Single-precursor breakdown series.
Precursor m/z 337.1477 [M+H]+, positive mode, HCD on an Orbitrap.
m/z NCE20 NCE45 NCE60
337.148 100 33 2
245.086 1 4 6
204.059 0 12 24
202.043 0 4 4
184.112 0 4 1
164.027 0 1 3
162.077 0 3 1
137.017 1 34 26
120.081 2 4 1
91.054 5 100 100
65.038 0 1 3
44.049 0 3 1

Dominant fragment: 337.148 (C19H21N4S+) at low energy, 91.054 (C7H7+) at high energy.
1. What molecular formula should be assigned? C19H20N4S
2. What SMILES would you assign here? c1ccc(CN2CC3CN(c4nc5cnccc5s4)CC3C2)cc1
